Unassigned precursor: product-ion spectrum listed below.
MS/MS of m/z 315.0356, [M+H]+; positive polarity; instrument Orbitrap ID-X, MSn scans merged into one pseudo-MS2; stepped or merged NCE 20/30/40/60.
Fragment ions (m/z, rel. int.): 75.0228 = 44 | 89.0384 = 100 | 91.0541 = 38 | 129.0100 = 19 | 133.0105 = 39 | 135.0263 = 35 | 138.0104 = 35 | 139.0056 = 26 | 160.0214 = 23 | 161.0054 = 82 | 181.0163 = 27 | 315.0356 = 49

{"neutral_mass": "314.0281", "precursor_ion": "C16H12ClN2OS+", "fragments": "181.0163 C8H6ClN2O+, 161.0054 C9H5OS+, 138.0104 C7H5ClN+, 135.0263 C8H7S+, 133.0105 C8H5S+, 91.0541 C7H7+, 89.0384 C7H5+, 75.0228 C6H3+", "diagnostic_ions": "91.0541 = benzyl/tropylium", "formula": "C16H11ClN2OS", "rdbe": "12", "groups": "amide, benzene ring, thiophene, aryl chloride", "smiles": "O=C(NN=Cc1cccc(Cl)c1)c1csc2ccccc12"}
